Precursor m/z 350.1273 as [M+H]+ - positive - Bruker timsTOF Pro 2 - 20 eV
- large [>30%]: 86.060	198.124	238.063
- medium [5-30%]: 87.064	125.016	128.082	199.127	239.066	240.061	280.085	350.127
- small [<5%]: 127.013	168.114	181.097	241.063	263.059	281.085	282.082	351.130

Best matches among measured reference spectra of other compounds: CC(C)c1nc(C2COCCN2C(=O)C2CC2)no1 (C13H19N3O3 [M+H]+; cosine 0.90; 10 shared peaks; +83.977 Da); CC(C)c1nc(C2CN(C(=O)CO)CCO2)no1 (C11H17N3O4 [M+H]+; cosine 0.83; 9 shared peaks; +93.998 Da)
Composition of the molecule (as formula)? C17H20ClN3O3
Peak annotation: 280.085 C13H15ClN3O2+, 238.063 C12H13ClNO2+, 198.124 C9H16N3O2+, 128.082 C5H10N3O+, 125.016 C7H6Cl+, 86.060 C4H8NO+
Anyone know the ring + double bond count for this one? 9
Can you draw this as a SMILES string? CC(C)c1nc(C2COCCN2C(=O)Cc2cccc(Cl)c2)no1
Substance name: 2-(3-chlorophenyl)-1-{3-[5-(propan-2-yl)-1,2,4-oxadiazol-3-yl]morpholin-4-yl}ethan-1-one
